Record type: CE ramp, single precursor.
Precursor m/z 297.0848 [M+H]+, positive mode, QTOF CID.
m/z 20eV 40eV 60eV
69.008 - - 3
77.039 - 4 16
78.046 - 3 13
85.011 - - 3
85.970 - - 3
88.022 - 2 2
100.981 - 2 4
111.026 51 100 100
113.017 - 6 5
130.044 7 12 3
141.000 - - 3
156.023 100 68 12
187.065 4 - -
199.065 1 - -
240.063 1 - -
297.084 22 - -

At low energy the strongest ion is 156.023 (C5H6N3OS+), but at high energy 111.026 (C6H7S+) outgrows it.
Q: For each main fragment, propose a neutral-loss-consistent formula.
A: 156.023 C5H6N3OS+, 130.044 C4H8N3S+, 111.026 C6H7S+
Q: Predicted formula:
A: C12H16N4OS2
Q: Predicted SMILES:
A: CCc1nnc(NC(=O)N(C)Cc2ccc(C)s2)s1
Q: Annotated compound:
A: 3-(5-ethyl-1,3,4-thiadiazol-2-yl)-1-methyl-1-[(5-methylthiophen-2-yl)methyl]urea
